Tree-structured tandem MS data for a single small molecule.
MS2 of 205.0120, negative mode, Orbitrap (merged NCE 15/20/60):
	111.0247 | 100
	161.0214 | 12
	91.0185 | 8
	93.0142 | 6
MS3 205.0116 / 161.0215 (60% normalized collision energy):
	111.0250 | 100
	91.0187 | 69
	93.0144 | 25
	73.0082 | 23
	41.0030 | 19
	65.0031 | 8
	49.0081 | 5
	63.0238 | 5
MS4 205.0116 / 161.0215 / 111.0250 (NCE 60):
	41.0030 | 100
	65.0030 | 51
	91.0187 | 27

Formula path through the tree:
C8H4F3O3-, minus CO2 gives C7H4F3O-, minus CF2 gives C6H4FO-
Fragmented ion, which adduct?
[M-H]-
Write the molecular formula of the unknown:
C8H5F3O3
Molecular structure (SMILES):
O=C(O)c1c(F)cccc1OC(F)F
Name:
2-(difluoromethoxy)-6-fluorobenzoic acid
